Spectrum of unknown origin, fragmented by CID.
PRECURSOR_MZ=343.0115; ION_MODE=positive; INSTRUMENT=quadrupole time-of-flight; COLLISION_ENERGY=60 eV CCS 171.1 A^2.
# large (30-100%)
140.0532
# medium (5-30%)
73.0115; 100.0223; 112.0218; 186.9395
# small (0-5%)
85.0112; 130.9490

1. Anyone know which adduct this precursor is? [M+H]+
2. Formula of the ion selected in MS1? C13H16BrN2O2S+
3. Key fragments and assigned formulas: 186.9395 C6H4BrO2+, 140.0532 C7H10NS+, 100.0223 C4H6NS+
4. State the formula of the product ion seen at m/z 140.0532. C7H10NS+
5. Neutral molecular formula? C13H15BrN2O2S
6. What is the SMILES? Cc1cnc(C(C)(C)NC(=O)c2oc(Br)cc2C)s1
7. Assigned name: 5-bromo-3-methyl-N-[2-(5-methyl-1,3-thiazol-2-yl)propan-2-yl]furan-2-carboxamide
